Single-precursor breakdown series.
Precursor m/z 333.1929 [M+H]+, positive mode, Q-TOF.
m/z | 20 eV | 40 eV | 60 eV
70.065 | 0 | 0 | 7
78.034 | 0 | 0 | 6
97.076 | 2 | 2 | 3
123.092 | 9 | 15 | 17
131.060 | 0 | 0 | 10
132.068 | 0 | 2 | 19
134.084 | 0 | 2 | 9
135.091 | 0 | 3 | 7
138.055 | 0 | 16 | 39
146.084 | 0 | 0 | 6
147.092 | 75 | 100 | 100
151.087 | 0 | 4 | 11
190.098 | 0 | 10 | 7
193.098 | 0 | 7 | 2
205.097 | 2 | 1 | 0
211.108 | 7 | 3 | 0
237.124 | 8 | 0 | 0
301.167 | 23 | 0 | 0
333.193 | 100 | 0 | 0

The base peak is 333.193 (C17H25N4O3+) when the collision energy is low and 147.092 (C9H11N2+) when it is high.
Q: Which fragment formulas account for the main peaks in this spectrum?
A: 301.167 C16H21N4O2+, 190.098 C10H12N3O+, 151.087 C8H11N2O+, 147.092 C9H11N2+, 138.055 C7H8NO2+, 132.068 C8H8N2+, 131.060 C8H7N2+, 123.092 C7H11N2+
Q: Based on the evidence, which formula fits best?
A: C17H24N4O3
Q: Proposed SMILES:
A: COC1CC(c2nc(C)c(C)[nH]2)N(C(=O)c2cc(C(C)C)on2)C1
Q: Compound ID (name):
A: 3-[(2S,4R)-2-(4,5-dimethyl-1H-imidazol-2-yl)-4-methoxypyrrolidine-1-carbonyl]-5-(propan-2-yl)-1,2-oxazole
